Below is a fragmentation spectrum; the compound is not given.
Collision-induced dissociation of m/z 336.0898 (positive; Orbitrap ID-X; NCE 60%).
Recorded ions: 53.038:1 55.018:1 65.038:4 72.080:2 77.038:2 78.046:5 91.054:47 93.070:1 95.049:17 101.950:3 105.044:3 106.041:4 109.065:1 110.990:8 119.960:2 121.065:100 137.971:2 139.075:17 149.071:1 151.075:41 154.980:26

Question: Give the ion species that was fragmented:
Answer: [M+H]+
Question: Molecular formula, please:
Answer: C16H17NO5S
Question: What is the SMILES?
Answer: c1cc(CN(C)C(=O)c2ccc(C(=O)O)s2)c(OC)cc1OC
